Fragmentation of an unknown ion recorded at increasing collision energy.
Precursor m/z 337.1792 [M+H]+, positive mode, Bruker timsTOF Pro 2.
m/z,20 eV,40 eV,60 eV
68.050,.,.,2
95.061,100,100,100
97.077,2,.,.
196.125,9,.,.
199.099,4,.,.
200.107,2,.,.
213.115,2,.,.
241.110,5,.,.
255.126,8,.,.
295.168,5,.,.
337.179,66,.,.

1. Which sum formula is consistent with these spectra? C15H21FN6O2
2. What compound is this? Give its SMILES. Cc1nc(C(=O)N(C)CC2CC(F)CN2Cc2ccnn2C)no1
